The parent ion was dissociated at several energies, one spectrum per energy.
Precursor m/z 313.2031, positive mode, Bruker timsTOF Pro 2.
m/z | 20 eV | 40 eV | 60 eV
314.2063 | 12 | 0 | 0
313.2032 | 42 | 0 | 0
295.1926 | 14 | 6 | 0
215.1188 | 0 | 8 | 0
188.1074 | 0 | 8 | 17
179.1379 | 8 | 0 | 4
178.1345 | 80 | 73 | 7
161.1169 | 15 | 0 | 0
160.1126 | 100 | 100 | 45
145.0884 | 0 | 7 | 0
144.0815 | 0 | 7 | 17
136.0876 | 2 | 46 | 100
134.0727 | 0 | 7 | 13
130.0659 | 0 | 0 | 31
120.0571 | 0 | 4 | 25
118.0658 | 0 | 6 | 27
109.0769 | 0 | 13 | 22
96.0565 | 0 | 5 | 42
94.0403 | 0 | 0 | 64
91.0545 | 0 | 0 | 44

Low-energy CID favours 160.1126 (C11H14N+), whereas high-energy CID favours 136.0876 (C7H10N3+).
Q: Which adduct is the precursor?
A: [M+H]+
Q: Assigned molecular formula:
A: C18H24N4O
Q: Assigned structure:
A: CCCn1cc(NC2CCCN(c3ccc(C)cc3)C2=O)cn1
